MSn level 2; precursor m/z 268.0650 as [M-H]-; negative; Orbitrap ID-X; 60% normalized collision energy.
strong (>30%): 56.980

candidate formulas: C12H15NO4S (+0.4 ppm), C12H13ClFN3O (-3.1 ppm), C9H16FNO5S (-3.9 ppm), C9H13F2NO6 (+4.4 ppm); 12 CHNOPSFCl formulas within 5 ppm
formula: C12H15NO4S
smiles: CCC1COCCN1C(=O)c1ccc(C(=O)O)s1
